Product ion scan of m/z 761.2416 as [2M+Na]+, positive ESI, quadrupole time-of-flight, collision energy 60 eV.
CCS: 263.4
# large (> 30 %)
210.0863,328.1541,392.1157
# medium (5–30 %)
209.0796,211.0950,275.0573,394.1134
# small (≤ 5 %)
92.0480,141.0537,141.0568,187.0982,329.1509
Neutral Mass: 369.1259
Precursor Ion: C36H38N10NaO4S2+
Formula: C18H19N5O2S
Rdbe: 12
Groups: aniline nitrogen, nitrile, sulfonamide, benzene ring, piperidine
Name: 6-[3-(2,3-dihydro-1H-indole-1-sulfonyl)piperidin-1-yl]pyridazine-3-carbonitrile
Smiles: C(#N)c1ccc(N2CCCC(S(=O)(=O)N3CCc4ccccc43)C2)nn1
